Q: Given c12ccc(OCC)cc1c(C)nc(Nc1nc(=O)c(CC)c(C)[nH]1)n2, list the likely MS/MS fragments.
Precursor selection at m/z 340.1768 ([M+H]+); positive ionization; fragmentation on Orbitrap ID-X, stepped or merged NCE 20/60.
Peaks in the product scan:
340.1765 (100), 312.1457 (7), 283.1430 (13), 229.1086 (19), 204.1132 (5), 201.0771 (16), 176.0819 (8), 112.0755 (9)
